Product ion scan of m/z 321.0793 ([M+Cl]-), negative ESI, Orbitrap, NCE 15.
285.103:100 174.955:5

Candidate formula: C11H18N4O3S. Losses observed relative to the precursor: ClH (hydrogen chloride) to 285.103. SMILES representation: CCC(=O)N1CCC(NS(=O)(=O)c2ccnn2C)C1.
